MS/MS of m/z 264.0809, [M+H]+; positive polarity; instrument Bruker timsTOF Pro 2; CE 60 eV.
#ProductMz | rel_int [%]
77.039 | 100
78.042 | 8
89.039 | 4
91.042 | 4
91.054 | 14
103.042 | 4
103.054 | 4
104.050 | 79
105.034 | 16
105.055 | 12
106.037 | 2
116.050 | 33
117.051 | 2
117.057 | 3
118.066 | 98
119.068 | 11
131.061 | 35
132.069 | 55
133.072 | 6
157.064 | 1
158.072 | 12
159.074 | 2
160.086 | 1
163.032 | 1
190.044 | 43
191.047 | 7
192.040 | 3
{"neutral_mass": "263.0728", "candidate_formulas": "C12H13N3O2S (+2.9 ppm), C6H16Cl2FN5O (+7.7 ppm), C6H13ClF3N5O (-9.3 ppm); 31 CHNOPSFCl formulas within 10 ppm", "formula": "C12H13N3O2S", "fragments": "190.044 C9H8N3S+, 158.072 C9H8N3+, 77.039 C6H5+", "diagnostic_ions": "77.039 = phenyl", "smiles": "COC(=O)CSc1nnc(-c2ccccc2)n1C", "name": "methyl 2-[(4-methyl-5-phenyl-4H-1,2,4-triazol-3-yl)sulfanyl]acetate"}
